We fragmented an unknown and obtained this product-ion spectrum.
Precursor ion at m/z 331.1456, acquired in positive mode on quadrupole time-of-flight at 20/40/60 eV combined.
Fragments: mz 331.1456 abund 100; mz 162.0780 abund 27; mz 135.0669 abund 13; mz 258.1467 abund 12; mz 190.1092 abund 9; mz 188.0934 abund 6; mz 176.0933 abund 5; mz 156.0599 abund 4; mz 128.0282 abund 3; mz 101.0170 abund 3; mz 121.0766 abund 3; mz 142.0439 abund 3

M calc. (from [M+H]+): 331.1456 - 1.0073 = 330.1383 Da
We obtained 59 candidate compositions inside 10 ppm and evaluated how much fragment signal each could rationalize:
C11H19FN8OS -1.0 ppm, 87%
C14H18N8S +2.5 ppm, 100%
C13H23ClN6S -3.1 ppm, 80%
C14H18N8S accounts for the largest share of fragment intensity and is selected (+2.5 ppm, RDBE 10).
Annotated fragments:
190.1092 C9H12N5+, loss of C5H7N3S
188.0934 C9H10N5+, loss of C5H9N3S
176.0933 C8H10N5+, loss of C6H9N3S
162.0780 C7H8N5+, loss of C7H11N3S
156.0599 C6H10N3S+, loss of C8H9N5
135.0669 C6H7N4+, loss of C8H12N4S
128.0282 C4H6N3S+, loss of C10H13N5
Fragments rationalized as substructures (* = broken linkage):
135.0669 *c1ccc2nc(C)nn2n1
Our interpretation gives 1-(3-methyl-1,2,4-thiadiazol-5-yl)-4-{2-methyl-[1,2,4]triazolo[1,5-b]pyridazin-6-yl}-1,4-diazepane (C14H18N8S): Cc1nsc(N2CCCN(c3ccc4nc(C)nn4n3)CC2)n1
